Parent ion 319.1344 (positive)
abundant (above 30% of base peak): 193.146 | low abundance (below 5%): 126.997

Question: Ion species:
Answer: [M+H]+
Question: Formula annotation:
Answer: C14H18N6OS
Question: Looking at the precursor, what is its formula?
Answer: C14H19N6OS+
Question: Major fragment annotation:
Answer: 193.146 C10H17N4+
Question: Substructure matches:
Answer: urea, piperidine, thiazole
Question: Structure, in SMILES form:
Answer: O=C(Nc1nccs1)N1CCC(c2nnc3n2CCC3)CC1
Question: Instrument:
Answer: Bruker timsTOF Pro 2
Question: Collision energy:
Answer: 20 eV
Question: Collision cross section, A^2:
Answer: 171.0
